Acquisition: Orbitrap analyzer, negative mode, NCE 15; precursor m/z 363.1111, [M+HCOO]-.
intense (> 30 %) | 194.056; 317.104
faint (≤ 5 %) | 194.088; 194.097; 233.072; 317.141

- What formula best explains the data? C15H15FN4O3
- Candidate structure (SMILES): C(NC(=O)C1CC(=O)N(c2ccc(F)cc2)C1)c1nc(C)no1
